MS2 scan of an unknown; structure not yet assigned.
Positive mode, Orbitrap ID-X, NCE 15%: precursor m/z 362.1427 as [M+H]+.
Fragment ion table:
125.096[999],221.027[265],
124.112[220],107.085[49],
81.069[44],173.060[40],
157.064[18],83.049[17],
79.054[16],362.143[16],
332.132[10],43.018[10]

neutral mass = 361.1348
precursor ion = C19H24NO4S+
fragments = 221.027 C11H9O3S+; 125.096 C8H13O+; 124.112 C8H14N+; 107.085 C8H11+; 81.069 C6H9+
formula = C19H23NO4S
rdbe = 9
groups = methoxy; sulfonamide; benzene ring
smiles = COc1ccc(S(=O)(=O)NC2(C)CCOC2C2CC2)c2ccccc12
name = N-(2-cyclopropyl-3-methyloxolan-3-yl)-4-methoxynaphthalene-1-sulfonamide
